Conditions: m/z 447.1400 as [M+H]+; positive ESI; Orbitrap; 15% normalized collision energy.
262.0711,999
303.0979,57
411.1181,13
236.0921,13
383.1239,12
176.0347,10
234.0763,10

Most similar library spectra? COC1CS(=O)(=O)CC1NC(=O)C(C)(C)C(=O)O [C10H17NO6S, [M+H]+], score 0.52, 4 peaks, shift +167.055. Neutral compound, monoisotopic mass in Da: 446.1325. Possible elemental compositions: C19H30ClF3O2S2 (-0.1 ppm), C21H22N2O9 (+0.4 ppm), C26H18N6S (+3.0 ppm), C12H27N6O8PS (-4.8 ppm); 147 CHNOPSFCl formulas within 5 ppm. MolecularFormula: C21H22N2O9. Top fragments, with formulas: 303.0979 C15H15N2O5+, 262.0711 C13H12NO5+. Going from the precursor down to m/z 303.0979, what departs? C6H8O4. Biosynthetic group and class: Shikimates and Phenylpropanoids; Coumarins; Simple coumarins. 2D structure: O=c1oc2c(OC)c(OC)ccc2cc1N(C)C(=O)C1=NOC2C(O)C=CC(O)C2(O)C1. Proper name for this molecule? trichodermamide C.
